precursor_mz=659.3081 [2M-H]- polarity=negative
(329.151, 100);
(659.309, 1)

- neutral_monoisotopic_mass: 330.1580
- Determine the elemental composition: C18H22N2O4
- Instrument: Bruker timsTOF Pro 2
- Energy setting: 20 eV
- CCS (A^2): 249.9
